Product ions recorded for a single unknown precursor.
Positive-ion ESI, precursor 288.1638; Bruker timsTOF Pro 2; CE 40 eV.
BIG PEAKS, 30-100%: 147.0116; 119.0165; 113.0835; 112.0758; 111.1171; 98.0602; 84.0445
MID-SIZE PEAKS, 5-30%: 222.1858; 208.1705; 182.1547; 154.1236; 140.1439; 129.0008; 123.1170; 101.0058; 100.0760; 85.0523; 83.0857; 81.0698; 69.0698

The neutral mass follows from [M+H]+ as 288.1638 - 1.0073 = 287.1565 Da.
A 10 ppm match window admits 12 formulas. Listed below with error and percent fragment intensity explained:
C12H19F2N5O +2.6 ppm, 87%
C14H25NO3S +3.5 ppm, 100%
C11H21N5O4 -9.9 ppm, 71%
The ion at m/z 222.1858 discriminates the candidates: C14H25NO3S gives C14H24NO+, while C12H19F2N5O offers no subformula.
Top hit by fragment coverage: C14H25NO3S [+3.5 ppm, RDBE 3]
How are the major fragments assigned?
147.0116 C5H7O3S+, loss of C9H19N
119.0165 C4H7O2S+, loss of C10H19NO
113.0835 C6H11NO+, loss of C8H15O2S
112.0758 C6H10NO+, loss of C8H16O2S
111.1171 C8H15+, loss of C6H11NO3S
98.0602 C5H8NO+, loss of C9H18O2S
84.0445 C4H6NO+, loss of C10H20O2S
Which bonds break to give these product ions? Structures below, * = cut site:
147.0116 *C(=O)CC1CS(=O)(=O)C1
119.0165 *CC1CS(=O)(=O)C1
111.1171 *C1(C)CCCCCC1
Verdict: CC1(CNC(=O)CC2CS(=O)(=O)C2)CCCCCC1 (formula C14H25NO3S).
